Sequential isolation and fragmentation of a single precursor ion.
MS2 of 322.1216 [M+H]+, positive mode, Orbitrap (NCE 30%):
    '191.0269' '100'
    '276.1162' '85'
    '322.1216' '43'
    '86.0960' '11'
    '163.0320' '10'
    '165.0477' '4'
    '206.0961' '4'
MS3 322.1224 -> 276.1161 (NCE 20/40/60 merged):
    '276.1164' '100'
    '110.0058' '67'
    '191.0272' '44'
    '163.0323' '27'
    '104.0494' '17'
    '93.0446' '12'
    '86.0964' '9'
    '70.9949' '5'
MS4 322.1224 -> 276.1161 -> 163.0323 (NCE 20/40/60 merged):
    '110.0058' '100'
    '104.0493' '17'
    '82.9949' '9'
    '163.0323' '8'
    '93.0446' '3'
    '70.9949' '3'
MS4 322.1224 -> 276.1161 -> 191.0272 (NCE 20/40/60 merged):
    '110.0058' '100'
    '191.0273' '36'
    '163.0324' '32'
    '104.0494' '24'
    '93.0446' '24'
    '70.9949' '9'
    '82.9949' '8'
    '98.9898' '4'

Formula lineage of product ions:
C15H20N3O3S+ -(CH2O2)-> C14H18N3OS+ -(C6H11NO)-> C8H7N2S+
C15H20N3O3S+ -(CH2O2)-> C14H18N3OS+ -(C5H11N)-> C9H7N2OS+
What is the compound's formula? C15H19N3O3S. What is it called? EiM08-09945. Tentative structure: c1cccn1-c1nc(C)c(C(=O)NC(CC(C)C)C(=O)O)s1.
